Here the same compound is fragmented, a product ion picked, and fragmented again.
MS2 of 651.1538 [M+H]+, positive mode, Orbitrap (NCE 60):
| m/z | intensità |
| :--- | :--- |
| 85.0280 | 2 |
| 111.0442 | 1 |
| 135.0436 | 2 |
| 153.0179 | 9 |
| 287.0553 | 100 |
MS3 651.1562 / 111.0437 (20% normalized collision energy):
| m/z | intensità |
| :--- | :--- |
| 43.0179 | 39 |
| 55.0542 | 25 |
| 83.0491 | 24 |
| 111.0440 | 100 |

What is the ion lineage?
C29H31O17+, minus C23H24O15 gives C6H7O2+
formula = C29H30O17
smiles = CC(=O)OC1C(O)C(C)OC(OC2C(Oc3cc(O)c4c(=O)cc(-c5ccc(O)c(O)c5)oc4c3)OC(C(=O)O)C(O)C2O)C1O
